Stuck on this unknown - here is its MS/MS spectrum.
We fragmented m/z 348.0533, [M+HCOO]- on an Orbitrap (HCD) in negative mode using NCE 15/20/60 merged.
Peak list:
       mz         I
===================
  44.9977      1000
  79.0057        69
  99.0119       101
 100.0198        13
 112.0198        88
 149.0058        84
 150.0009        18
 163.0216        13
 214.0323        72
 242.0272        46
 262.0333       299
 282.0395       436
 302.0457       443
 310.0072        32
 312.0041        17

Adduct [M+HCOO]- -> M = 348.0533 - 44.9982 = 303.0551 Da
26 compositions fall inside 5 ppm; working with C13H12F3NO2S (+3.3 ppm; RDBE 7).
Fragment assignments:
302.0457 C13H11F3NO2S-, loss of formic acid from the adduct (CH2O2)
282.0395 C13H10F2NO2S-, loss of CH3FO2
Our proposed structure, C(=O)(CCC(F)(F)F)NCc1cc(-c2ccco2)cs1, matches the formula C13H12F3NO2S.
